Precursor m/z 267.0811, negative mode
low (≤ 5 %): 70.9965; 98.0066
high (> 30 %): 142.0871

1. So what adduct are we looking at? [M-H]-
2. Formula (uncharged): C12H16N2O3S
3. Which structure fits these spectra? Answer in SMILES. O=C(O)CC1CCCCN1C(=O)Cc1cscn1
4. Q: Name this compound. 2-{1-[2-(1,3-thiazol-4-yl)acetyl]piperidin-2-yl}acetic acid
5. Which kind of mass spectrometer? Bruker timsTOF Pro 2
6. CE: 40 eV
7. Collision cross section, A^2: 162.5
